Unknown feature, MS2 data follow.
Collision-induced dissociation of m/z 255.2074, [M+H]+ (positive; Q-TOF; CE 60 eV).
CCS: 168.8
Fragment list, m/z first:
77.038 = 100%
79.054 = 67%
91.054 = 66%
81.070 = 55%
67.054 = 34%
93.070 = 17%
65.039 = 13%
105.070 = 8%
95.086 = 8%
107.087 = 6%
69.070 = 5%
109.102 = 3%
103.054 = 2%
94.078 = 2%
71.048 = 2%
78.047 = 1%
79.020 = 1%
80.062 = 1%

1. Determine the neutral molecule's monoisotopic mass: 254.1994
2. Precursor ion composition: C14H27N2O2+
3. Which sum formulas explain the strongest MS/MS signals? 105.070 C8H9+, 93.070 C7H9+, 91.054 C7H7+, 81.070 C6H9+, 79.054 C6H7+, 77.038 C6H5+, 67.054 C5H7+, 65.039 C5H5+
4. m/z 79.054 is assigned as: C6H7+
5. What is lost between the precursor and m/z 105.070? C6H18N2O2
6. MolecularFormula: C14H26N2O2
7. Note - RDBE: 3
8. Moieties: urea
9. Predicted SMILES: CC(C)NC(=O)NC1CCC2(CCOCC2)CC1
